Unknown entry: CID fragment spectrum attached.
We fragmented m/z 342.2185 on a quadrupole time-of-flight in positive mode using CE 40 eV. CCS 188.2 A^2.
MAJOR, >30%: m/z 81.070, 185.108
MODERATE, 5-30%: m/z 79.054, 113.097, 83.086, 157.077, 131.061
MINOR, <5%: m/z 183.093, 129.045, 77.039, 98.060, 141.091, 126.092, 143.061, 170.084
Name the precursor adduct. [M+H]+
Which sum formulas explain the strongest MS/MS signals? 185.108 C12H13N2+, 183.093 C12H11N2+, 157.077 C10H9N2+, 131.061 C8H7N2+, 113.097 C7H13O+, 83.086 C6H11+, 81.070 C6H9+, 79.054 C6H7+
Label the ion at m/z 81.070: C6H9+
Identify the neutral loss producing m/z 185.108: C8H15NO2
Molecular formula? C20H27N3O2
Which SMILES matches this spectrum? COCCC1(C(=O)NC2CCN(c3ccc(C#N)cc3)CC2)CCC1
